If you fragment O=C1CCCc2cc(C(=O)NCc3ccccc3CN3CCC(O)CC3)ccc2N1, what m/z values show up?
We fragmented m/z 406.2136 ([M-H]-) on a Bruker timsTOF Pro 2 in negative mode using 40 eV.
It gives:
#MZ | RelativeIntensity
118.0668 | 8
159.0687 | 12
160.0767 | 33
161.0711 | 19
203.0824 | 100
364.2031 | 26
406.2137 | 57
Ion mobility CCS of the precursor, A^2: 201.1
